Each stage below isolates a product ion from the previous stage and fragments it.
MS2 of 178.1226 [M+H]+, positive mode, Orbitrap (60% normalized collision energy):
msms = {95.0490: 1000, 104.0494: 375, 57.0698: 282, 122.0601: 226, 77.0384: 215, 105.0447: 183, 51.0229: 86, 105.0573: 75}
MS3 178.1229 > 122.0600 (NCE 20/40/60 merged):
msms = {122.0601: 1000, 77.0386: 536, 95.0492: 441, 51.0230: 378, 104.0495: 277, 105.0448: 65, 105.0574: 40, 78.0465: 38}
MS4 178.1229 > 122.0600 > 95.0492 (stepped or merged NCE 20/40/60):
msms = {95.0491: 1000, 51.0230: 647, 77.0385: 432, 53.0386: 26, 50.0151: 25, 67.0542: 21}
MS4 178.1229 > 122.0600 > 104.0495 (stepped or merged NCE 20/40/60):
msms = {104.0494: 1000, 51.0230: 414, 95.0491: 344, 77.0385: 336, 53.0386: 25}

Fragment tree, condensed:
C11H16NO+ -(C4H8)-> C7H8NO+ -(CHN)-> C6H7O+
C11H16NO+ -(C4H8)-> C7H8NO+ -(H2O)-> C7H6N+
1. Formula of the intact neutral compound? C11H15NO
2. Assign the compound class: Benzene and substituted derivatives
3. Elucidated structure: CC(C)(C)[N+]([O-])=Cc1ccccc1
4. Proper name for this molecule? n-tert-butyl-alpha-phenylnitrone
